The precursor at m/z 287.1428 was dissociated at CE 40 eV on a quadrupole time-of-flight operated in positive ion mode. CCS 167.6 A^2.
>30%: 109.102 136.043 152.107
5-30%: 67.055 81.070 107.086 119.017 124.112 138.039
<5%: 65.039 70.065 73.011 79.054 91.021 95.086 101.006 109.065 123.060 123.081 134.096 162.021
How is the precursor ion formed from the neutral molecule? [M+H]+. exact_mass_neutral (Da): 286.1351. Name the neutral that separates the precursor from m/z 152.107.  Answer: C4H9NO2S. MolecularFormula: C13H22N2O3S. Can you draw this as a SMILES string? C1(CCNC(=O)NC2CCS(=O)(=O)C2)=CCCCC1.
